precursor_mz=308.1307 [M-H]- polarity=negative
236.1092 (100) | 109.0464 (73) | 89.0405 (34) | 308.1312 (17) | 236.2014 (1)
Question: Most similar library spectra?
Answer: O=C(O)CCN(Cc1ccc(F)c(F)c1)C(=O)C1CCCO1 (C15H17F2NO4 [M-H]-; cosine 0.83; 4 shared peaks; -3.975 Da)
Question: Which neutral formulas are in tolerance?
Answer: C16H20FNO4 (+1.1 ppm), C7H19F4N7S (+6.8 ppm), C11H23N3O5S (+6.9 ppm); 31 CHNOPSFCl formulas within 10 ppm
Question: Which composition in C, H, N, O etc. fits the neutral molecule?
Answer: C16H20FNO4
Question: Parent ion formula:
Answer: C16H19FNO4-
Question: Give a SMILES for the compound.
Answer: Cc1ccc(F)c(C(=O)N(CCC(=O)O)C2CCOCC2)c1
Question: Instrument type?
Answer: Bruker timsTOF Pro 2
Question: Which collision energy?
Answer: stepped 20/40/60 eV
Question: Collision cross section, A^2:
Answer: 174.9
